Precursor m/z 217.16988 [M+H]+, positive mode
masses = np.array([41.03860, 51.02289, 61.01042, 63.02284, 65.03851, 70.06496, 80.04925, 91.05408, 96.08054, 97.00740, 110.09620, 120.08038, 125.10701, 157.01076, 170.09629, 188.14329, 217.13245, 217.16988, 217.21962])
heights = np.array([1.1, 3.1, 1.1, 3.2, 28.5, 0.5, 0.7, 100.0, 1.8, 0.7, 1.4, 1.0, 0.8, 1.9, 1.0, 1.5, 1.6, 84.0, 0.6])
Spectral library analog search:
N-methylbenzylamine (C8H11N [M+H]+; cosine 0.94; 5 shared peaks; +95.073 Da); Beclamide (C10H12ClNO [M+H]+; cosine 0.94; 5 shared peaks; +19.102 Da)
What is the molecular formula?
C14H20N2
Assign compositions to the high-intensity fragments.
91.05408 C7H7+, 65.03851 C5H5+, 63.02284 C5H3+
Precursor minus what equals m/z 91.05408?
C7H14N2
Putative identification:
7-benzyl-2,7-diazaspiro[3.5]nonane
Structure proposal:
c1ccc(CN2CCC3(CC2)CNC3)cc1
Which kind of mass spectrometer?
Orbitrap ID-X, MSn scans merged into one pseudo-MS2
Collision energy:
stepped or merged NCE 20/40/45/60
